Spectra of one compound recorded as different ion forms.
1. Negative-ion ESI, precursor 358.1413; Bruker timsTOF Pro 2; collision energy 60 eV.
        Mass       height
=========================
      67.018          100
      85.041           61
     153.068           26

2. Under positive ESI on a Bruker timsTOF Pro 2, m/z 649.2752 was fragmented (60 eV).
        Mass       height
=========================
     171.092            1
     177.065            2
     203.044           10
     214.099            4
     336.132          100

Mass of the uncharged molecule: 313.1431 from 358.1413 as [M+HCOO]-, 313.1430 from 649.2752 as [2M+Na]+.
{"formula": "C17H19N3O3", "fragments": "from the [M+HCOO]- precursor, 153.068 C7H9N2O2-, 85.041 C3H5N2O-, 67.018 C4H3O-", "smiles": "O=C(NCCNC(=O)c1ccco1)NC1CCc2ccccc21"}
